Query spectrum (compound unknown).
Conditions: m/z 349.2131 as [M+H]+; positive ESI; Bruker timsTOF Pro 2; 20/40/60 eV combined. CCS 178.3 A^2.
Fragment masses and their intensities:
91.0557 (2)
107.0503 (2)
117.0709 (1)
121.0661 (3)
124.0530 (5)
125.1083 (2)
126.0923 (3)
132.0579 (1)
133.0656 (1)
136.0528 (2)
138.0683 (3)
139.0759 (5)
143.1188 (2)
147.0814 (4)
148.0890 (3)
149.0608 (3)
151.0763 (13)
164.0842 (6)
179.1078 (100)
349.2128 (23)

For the [M+H]+ case the neutral comes to 349.2131 - 1.0073 = 348.2058 Da.
Within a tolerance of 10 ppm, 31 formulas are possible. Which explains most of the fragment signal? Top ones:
C19H28N2O4 +2.6 ppm, 99%
C13H29N6O3P +5.6 ppm, 94%
C24H28O2 -8.9 ppm, 95%
C16H30ClFN4O -9.7 ppm, 96%
Tie-break: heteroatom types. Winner C19H28N2O4 (+2.6 ppm, RDBE 7); runner-up C16H30ClFN4O needs more element kinds.
Formulas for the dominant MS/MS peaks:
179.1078 C11H15O2+, loss of C8H14N2O2
164.0842 C10H12O2+, loss of C9H17N2O2
148.0890 C10H12O+, loss of C9H17N2O3
147.0814 C10H11O+, loss of C9H18N2O3
139.0759 C8H11O2+, loss of C11H18N2O2
124.0530 C7H8O2+, loss of C12H21N2O2
Substructure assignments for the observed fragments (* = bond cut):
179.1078 *C(C)(C)c1ccc(OC)c(OC)c1
139.0759 *c1ccc(OC)c(OC)c1
Identity: 2-(3,4-dimethoxyphenyl)-N-(2,2-dimethyl-6-oxopiperidin-3-yl)-2-methylpropanamide, C19H28N2O4, structure C1CC(=O)NC(C)(C)C1NC(=O)C(C)(C)c1ccc(OC)c(OC)c1.
